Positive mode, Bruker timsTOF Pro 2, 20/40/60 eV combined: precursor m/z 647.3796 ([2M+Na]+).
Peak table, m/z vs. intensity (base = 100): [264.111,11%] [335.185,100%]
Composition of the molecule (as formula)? C18H24N4O. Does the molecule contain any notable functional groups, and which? urea, benzene ring, pyrrolidine, imidazole. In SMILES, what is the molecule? C(=O)(NCc1nccn1CCCc1ccccc1)N1CCCC1.
